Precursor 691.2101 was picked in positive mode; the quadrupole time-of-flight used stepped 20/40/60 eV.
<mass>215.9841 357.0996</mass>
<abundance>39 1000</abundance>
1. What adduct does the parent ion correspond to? [2M+Na]+
2. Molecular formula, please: C15H18N4O3S
3. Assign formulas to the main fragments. 215.9841 C7H3N3NaO2S+
4. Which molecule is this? N-[5-(furan-2-yl)-1,3,4-thiadiazol-2-yl]-8-oxa-2-azaspiro[4.5]decane-2-carboxamide
5. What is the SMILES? O=C(Nc1nnc(-c2ccco2)s1)N1CCC2(CCOCC2)C1
